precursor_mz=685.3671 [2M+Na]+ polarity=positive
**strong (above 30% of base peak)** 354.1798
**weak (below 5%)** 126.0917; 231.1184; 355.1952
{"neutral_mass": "331.1896", "formula": "C18H25N3O3", "fragments": "354.1798 C18H25N3NaO3+, 126.0917 C7H12NO+", "smiles": "NC(=O)CN1CCCN(C(=O)COc2ccc3c(c2)CCC3)CC1", "instrument": "Bruker timsTOF Pro 2", "collision_energy": "stepped 20/40/60 eV", "ccs": "257.5"}
